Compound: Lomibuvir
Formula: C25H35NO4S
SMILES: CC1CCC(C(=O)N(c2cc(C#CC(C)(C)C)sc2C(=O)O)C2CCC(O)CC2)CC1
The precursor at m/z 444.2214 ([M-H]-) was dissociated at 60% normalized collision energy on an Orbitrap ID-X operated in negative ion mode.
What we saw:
strong (>30%): 178.069 [C10H12NS-] 204.084 [C12H14NS-]
medium (5-30%): 120.999 147.014 177.061 [C10H11NS-] 189.061 [C11H11NS-] 302.157 [C18H24NOS-]
weak (<5%): 139.058 163.009 163.045 188.053 [C11H10NS-] 222.059 [C11H12NO2S-] 258.131 [C16H20NS-] 276.142 [C16H22NOS-]
